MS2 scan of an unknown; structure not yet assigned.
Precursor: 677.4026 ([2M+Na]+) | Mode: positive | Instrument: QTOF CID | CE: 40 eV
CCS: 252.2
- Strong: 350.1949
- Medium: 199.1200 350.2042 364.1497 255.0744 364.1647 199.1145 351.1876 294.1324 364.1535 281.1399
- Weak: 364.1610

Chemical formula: C18H25N5O. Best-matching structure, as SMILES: CCc1cc(NC(=O)N2CCCC(Nc3ccccc3)C2)n(C)n1.
